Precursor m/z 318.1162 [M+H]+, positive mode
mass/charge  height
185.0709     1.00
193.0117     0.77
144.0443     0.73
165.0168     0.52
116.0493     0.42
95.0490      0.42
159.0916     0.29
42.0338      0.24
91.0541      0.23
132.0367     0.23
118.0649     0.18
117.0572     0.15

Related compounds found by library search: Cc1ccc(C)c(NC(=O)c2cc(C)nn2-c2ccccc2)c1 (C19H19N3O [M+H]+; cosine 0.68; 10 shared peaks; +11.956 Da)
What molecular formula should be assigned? C15H13F2N5O
Deduced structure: Cc1nn(-c2ccccc2)cc1C(=O)Nc1cnn(C(F)F)c1
Instrument: Orbitrap ID-X
Energy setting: 60% (normalized)
